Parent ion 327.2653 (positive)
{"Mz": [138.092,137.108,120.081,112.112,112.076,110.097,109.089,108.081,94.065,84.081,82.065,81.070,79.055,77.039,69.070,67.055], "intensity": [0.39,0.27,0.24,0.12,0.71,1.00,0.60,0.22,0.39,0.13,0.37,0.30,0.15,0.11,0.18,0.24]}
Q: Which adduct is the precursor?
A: [M+H]+
Q: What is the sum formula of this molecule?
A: C18H34N2O3
Q: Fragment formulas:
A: 112.076 C6H10NO+, 110.097 C7H12N+, 109.089 C7H11N+
Q: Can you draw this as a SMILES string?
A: CC(C)C(C)NC(=O)C1CCN(CCOCC2CCCO2)CC1
Q: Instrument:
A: Bruker timsTOF Pro 2
Q: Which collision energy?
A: 60 eV
Q: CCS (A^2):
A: 182.3
